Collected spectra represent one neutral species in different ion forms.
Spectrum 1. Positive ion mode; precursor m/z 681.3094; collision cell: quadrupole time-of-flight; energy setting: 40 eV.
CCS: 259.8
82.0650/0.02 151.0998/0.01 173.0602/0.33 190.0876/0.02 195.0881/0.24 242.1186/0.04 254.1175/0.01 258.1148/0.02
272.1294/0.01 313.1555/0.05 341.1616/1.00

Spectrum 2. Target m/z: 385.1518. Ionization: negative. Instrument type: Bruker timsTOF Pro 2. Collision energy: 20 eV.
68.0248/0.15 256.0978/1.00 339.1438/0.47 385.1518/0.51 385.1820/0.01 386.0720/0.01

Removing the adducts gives 340.1511 from 681.3094 as [2M+H]+, 340.1536 from 385.1518 as [M+HCOO]-.
Formula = C18H20N4O3
Fragments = from the [2M+H]+ precursor, 341.1616 C18H21N4O3+; 242.1186 C15H16NO2+; 195.0881 C8H11N4O2+; 173.0602 C11H9O2+
Name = 1-(3,7-dimethyl-1-benzofuran-2-carbonyl)-3-[(1H-1,2,3-triazol-1-yl)methyl]pyrrolidin-3-ol
Smiles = Cc1c(C(=O)N2CCC(O)(Cn3ccnn3)C2)oc2c(C)cccc12
